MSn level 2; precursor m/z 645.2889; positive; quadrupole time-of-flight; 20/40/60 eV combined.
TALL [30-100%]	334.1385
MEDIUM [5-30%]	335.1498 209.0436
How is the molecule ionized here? [2M+Na]+
What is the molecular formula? C15H17N7O
2D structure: CN(Cc1cnn(C)c1)C(=O)Nc1ccc(-n2cccn2)nc1
